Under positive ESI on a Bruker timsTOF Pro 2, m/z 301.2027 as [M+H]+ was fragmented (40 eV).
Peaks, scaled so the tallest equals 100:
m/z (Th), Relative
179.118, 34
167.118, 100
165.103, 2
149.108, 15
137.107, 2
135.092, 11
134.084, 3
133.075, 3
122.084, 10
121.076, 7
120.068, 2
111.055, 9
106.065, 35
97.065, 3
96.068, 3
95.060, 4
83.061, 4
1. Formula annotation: C17H24N4O
2. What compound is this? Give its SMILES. Cn1ccnc1C1OCCCC1CNCCc1cccnc1
